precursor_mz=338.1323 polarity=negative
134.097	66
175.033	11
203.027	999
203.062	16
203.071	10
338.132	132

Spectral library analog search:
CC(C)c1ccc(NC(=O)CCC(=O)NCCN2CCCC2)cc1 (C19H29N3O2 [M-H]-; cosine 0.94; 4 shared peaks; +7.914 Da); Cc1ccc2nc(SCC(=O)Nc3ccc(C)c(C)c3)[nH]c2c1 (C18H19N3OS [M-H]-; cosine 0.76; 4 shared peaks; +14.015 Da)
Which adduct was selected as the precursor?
[M-H]-
Neutral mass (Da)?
339.1405
Identify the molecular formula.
C19H21N3OS
Give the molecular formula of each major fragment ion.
203.027 C10H7N2OS-; 134.097 C9H12N-
Structure, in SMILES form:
Cc1cccc2[nH]c(SCC(=O)N(c3ccccc3)C(C)C)nc12
MS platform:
Orbitrap ID-X
Energy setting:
20% (normalized)
